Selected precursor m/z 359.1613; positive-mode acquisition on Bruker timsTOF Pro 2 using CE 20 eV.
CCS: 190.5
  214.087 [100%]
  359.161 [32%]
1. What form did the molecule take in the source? [M+H]+
2. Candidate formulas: C11H24ClFN6O4 (+2.4 ppm), C19H22N2O5 (+3.2 ppm), C14H28FO7P (-4.6 ppm), C15H28ClFO6 (-5.1 ppm); 70 CHNOPSFCl formulas within 10 ppm
3. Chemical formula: C19H22N2O5
4. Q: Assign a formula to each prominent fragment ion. 214.087 C13H12NO2+
5. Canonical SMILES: O=C(O)CC1CN(C(=O)CCCc2ncc(-c3ccccc3)o2)CCO1
